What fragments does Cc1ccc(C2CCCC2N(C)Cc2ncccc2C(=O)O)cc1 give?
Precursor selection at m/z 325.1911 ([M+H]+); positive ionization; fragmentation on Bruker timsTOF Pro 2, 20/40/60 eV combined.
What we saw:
strong (>30%): 105.071 [C8H9+] 325.192 [C20H25N2O2+]
medium (5-30%): 124.040 [C6H6NO2+] 136.040 [C7H6NO2+] 159.118 [C12H15+] 167.082 [C8H11N2O2+]
Ion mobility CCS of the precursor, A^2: 172.6
